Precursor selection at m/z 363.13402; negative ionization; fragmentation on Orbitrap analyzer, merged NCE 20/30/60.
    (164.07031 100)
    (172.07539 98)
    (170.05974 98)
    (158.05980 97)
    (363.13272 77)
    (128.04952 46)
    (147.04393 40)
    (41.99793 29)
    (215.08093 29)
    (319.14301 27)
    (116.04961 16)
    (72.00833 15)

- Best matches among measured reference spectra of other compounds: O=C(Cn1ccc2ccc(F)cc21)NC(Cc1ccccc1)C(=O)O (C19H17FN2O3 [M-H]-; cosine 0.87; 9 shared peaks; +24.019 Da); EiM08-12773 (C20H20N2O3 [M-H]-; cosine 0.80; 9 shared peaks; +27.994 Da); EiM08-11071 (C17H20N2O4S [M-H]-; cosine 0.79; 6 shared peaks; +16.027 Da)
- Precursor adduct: [M-H]-
- State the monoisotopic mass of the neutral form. 364.1423
- Which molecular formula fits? C21H20N2O4
- SMILES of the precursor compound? CC(=O)c1cn(CC(=O)NC(Cc2ccccc2)C(=O)O)c2ccccc12
- Name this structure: EiM08-11072
